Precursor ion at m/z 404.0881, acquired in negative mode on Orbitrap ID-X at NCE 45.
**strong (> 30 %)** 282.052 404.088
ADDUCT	[M-H]-
FORMULA	C21H15N3O6
SMILES	O=C(Nc1cccc(NC(=O)c2ccc3c(c2)OCO3)n1)c1ccc2c(c1)OCO2
